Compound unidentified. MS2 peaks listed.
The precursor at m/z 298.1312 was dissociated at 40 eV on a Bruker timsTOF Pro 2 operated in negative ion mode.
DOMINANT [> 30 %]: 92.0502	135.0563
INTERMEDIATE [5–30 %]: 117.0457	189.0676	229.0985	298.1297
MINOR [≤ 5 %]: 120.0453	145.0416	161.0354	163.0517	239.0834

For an [M-H]- ion, the uncharged species has mass 298.1312 + 1.0073 = 299.1385 Da.
Mass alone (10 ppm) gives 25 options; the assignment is C15H17N5O2, error +0.8 ppm, RDBE 10.
Interpretation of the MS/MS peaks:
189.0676 C10H9N2O2-, loss of C5H7N3
161.0354 C8H5N2O2-, loss of C7H11N3
135.0563 C7H7N2O-, loss of C8H9N3O
117.0457 C7H5N2-, loss of C8H11N3O2
92.0502 C6H6N-, loss of C9H10N4O2
The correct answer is N-(4-carbamoylphenyl)-1-methyl-4,5,6,7-tetrahydro-1H-1,2,3-benzotriazole-6-carboxamide, C15H17N5O2, SMILES Cn1nnc2c1CC(C(=O)Nc1ccc(C(N)=O)cc1)CC2.
